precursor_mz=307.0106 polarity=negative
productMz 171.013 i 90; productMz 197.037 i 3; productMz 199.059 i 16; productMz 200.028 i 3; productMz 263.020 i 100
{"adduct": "[M-H]-", "formula": "C14H12O4S2", "fragments": "263.020 C13H11O2S2-, 200.028 C12H8OS-", "neutral_losses": "CO2 (carbon dioxide) to 263.020", "smiles": "CS(=O)(=O)c1ccc(Sc2ccccc2C(=O)O)cc1", "instrument": "Bruker timsTOF Pro 2", "collision_energy": "20 eV", "ccs": "232.9"}
